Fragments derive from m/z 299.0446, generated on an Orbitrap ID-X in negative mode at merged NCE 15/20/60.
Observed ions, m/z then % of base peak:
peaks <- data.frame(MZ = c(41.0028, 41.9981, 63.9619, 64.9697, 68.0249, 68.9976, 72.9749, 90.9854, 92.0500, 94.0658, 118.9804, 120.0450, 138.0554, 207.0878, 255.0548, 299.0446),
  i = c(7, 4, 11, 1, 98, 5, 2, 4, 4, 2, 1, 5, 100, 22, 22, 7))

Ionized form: [M-H]-. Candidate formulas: C11H5FN8O2 (-0.2 ppm), C11H13N2O6P (+2.5 ppm), C10H12N4O5S (-3.2 ppm), C10H9F5N2O3 (-4.9 ppm); 34 CHNOPSFCl formulas within 5 ppm. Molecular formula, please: C10H12N4O5S. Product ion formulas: 255.0548 C9H11N4O3S-; 207.0878 C9H11N4O2-; 138.0554 C7H8NO2-; 68.0249 C2H2N3-; 63.9619 O2S-. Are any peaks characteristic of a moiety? 41.9981 = cyanate. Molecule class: Organic acids and derivatives > Carboxylic acids and derivatives > Amino acids, peptides, and analogues. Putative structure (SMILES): CC1(Cn2ccnn2)C(C(=O)O)N2C(=O)CC2S1(=O)=O. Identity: Tazobactam.
